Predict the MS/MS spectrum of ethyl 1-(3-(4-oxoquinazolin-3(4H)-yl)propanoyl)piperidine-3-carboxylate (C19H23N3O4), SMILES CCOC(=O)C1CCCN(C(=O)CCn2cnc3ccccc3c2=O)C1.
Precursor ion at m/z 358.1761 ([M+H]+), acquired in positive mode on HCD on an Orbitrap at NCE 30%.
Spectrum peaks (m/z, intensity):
mz,intensity,formula
212.1280,100,C11H18NO3+
201.0657,91,C11H9N2O2+
166.0862,17,C9H12NO2+
158.1174,11,C8H16NO2+
156.1016,5,C8H14NO2+
147.0551,33,C8H7N2O+
112.0756,5,C6H10NO+
